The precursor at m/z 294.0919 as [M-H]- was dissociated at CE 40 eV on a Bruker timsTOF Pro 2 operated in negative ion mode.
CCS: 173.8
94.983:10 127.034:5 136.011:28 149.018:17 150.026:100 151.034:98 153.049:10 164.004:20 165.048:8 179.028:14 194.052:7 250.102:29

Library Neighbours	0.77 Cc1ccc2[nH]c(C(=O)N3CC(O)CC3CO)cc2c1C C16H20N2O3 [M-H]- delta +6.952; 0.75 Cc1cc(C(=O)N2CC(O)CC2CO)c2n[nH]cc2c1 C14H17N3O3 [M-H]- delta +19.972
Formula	C13H17N3O3S
Fragments	250.102 C12H16N3OS-; 179.028 C8H7N2OS-; 164.004 C7H4N2OS-; 153.049 C7H9N2S-; 151.034 C7H7N2S-; 150.026 C7H6N2S-; 149.018 C7H5N2S-; 136.011 C6H4N2S-
Neutral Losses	CO2 (carbon dioxide) to 250.102
Groups	carboxylic acid, amide, thiophene, pyrazole
Smiles	Cc1nn(C)c2sc(C(=O)N(CC(=O)O)C(C)C)cc12
